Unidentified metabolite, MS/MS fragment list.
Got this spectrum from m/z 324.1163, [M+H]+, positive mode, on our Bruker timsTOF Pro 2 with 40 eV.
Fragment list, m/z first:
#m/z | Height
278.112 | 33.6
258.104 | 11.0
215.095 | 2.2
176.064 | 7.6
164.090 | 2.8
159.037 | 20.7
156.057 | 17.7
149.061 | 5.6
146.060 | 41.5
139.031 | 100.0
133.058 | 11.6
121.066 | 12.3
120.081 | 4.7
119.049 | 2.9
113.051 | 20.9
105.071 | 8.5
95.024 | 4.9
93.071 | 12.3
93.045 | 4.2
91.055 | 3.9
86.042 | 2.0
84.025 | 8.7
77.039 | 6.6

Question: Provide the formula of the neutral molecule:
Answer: C15H15F2N3O3
Question: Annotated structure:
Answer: Cc1cccc(C(NC(=O)c2ccnn2CC(F)F)C(=O)O)c1
